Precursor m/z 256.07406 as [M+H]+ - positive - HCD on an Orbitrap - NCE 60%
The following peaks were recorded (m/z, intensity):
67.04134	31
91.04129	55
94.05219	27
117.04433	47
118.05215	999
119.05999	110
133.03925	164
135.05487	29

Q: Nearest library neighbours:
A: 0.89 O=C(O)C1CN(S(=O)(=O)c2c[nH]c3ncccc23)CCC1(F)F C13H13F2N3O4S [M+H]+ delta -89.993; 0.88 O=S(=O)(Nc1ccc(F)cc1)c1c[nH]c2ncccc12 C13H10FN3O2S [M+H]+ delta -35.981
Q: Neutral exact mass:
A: 255.0678
Q: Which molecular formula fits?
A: C10H13N3O3S
Q: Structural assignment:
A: CC(O)CNS(=O)(=O)c1c[nH]c2ncccc12
